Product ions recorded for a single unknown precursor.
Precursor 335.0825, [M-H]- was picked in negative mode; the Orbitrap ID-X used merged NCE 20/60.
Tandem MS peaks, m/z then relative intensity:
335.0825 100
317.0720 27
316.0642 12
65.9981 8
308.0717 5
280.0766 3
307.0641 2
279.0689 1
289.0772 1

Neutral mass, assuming [M-H]-: 335.0825 + 1.0073 = 336.0898 Da.
Got 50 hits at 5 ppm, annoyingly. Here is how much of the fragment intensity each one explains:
C9H19F2N2O7P -0.1 ppm, 86%
C14H13F5N2O2 +0.2 ppm, 86%
C22H12N2O2 -0.3 ppm, 86%
C12H10F2N8O2 +0.9 ppm, 86%
Result: C22H12N2O2 (-0.3 ppm, RDBE 18). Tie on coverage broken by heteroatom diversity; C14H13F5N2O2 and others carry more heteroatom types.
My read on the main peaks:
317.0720 C22H9N2O-, loss of water (H2O)
308.0717 C21H10NO2-, loss of hydrogen cyanide (CHN)
Annotation: N#Cc1cc2ccccc2c(-c2c(O)c(C#N)cc3ccccc23)c1O, C22H12N2O2
